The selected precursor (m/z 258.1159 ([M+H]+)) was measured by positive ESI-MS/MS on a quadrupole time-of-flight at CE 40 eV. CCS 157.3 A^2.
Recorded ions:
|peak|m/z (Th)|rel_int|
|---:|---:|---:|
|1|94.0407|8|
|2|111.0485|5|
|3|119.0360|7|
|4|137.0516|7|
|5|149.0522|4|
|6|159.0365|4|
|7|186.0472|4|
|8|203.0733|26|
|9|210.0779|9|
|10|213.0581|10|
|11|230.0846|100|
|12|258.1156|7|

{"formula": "C13H12FN5", "groups": "aniline nitrogen, benzene ring, imidazole, pyrimidine, aryl fluoride", "smiles": "CCn1cnc2c(Nc3ccc(F)cc3)ncnc21"}
